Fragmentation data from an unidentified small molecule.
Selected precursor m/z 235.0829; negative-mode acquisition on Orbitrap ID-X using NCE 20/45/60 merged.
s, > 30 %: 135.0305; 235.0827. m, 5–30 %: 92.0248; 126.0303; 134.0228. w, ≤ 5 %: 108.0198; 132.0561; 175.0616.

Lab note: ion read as [M-H]-, so M = 235.0829 + 1.0073 = 236.0902 Da.
Only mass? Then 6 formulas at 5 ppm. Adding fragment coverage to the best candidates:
C5H12F4N4O2 +2.3 ppm, 15%
C8H14F2N4S -2.3 ppm, 10%
C10H12N4O3 -3.2 ppm, 100%
Scoring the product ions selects C10H12N4O3 (mass error -3.2 ppm, RDBE 7).
Top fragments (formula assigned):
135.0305 C5H3N4O-, loss of C5H8O2
134.0228 C5H2N4O-, loss of C5H9O2
Substructure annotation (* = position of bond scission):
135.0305 *n1cnc2c(=O)nc[nH]c21
134.0228 *n1cnc2c(=O)nc[nH]c21
What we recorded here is didanosine, with formula C10H12N4O3 and SMILES O=c1nc[nH]c2c1ncn2C1CCC(CO)O1.
Chemical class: Purine 2,3-dideoxyribonucleosides
